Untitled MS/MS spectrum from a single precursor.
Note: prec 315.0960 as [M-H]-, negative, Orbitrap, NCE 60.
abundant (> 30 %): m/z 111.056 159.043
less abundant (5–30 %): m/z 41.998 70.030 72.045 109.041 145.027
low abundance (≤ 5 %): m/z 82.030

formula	C14H15F3N2O3
smiles	O=C(O)CC1C(=O)NCCN1Cc1cccc(C(F)(F)F)c1
